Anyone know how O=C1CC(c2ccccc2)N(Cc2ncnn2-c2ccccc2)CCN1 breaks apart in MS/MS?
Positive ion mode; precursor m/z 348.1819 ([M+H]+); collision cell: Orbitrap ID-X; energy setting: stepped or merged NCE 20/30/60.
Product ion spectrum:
# Mass	RA	label
56.0496	8	C3H6N+
99.0553	8	C4H7N2O+
103.0543	34	C8H7+
105.0698	2	C8H9+
130.0653	3	C9H8N+
131.0492	82	C9H7O+
132.0809	3	C9H10N+
146.0713	41	C8H8N3+
158.0713	10	C9H8N3+
161.1073	10	C10H13N2+
174.0914	100	C11H12NO+
185.1072	3	C12H13N2+
201.1135	7	C11H13N4+
203.1179	58	C12H15N2O+
243.1241	3	C13H15N4O+
244.1194	11	C12H14N5O+
306.1715	5	C18H20N5+
330.1713	23	C20H20N5+
331.1555	2	C20H19N4O+
348.1815	16	C20H22N5O+
